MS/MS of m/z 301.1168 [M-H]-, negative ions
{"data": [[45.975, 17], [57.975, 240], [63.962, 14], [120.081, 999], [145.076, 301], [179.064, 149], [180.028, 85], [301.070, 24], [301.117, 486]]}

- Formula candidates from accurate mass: C9H23N2O7P (-0.7 ppm), C10H23ClN2O6 (-1.3 ppm), C12H22N4OS2 (+1.9 ppm), C9H18ClF3N6 (+2.4 ppm), C17H19FN2S (-4.0 ppm); 20 CHNOPSFCl formulas within 5 ppm
- So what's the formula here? C17H19FN2S
- Which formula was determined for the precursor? C17H18FN2S-
- Which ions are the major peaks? 180.028 C9H7FNS-, 179.064 C9H11N2S-, 120.081 C8H10N-, 57.975 CNS-
- Please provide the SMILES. Cc1ccc(C)c(NC(=S)NCCc2ccc(F)cc2)c1
- Which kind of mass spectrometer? Orbitrap ID-X
- Collision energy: NCE 20%
